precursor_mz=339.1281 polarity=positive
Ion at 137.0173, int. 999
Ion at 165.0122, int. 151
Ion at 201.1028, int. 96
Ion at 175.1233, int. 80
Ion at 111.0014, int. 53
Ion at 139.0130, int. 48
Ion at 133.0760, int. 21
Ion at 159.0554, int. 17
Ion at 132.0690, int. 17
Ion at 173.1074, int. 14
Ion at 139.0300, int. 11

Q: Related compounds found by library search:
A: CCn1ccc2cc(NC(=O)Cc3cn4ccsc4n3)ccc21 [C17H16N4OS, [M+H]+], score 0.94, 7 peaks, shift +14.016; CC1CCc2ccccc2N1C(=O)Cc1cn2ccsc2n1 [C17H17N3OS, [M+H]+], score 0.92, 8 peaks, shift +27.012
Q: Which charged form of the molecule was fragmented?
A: [M+H]+
Q: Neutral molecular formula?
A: C18H18N4OS
Q: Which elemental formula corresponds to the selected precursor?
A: C18H19N4OS+
Q: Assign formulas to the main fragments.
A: 201.1028 C12H13N2O+; 175.1233 C11H15N2+; 165.0122 C7H5N2OS+; 137.0173 C6H5N2S+
Q: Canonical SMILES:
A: CCCn1ccc2cc(NC(=O)Cc3cn4ccsc4n3)ccc21
Q: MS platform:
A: Bruker timsTOF Pro 2
Q: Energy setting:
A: 40 eV
Q: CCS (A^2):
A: 188.9
